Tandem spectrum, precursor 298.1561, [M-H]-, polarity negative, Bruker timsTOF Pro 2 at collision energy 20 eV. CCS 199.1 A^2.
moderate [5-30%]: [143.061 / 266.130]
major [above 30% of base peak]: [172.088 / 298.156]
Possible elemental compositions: C17H21N3O2 (0.0 ppm), C9H25N5O4S (+2.2 ppm), C16H26ClNO2 (-6.1 ppm), C9H26ClN7S (-8.4 ppm); 24 CHNOPSFCl formulas within 10 ppm. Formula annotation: C17H21N3O2. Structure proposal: COC1(CC(=O)N2CC(c3nc4ccccc4[nH]3)C2)CCC1.
